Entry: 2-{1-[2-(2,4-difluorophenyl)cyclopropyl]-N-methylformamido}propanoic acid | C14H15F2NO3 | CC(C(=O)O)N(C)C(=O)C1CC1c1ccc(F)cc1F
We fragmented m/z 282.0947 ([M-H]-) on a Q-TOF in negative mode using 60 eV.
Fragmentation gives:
(73.0082,10)|(93.0140,55)|(111.0251,4)|(112.0313,10)|(113.0393,34)|(131.0296,12)|(132.0377,100)|(133.0461,70)|(143.0278,3)|(145.0468,2)|(158.0390,13)|(159.0608,18)|(164.0479,4)|(168.0453,3)|(172.0593,3)|(179.0273,2)|(188.0516,4)
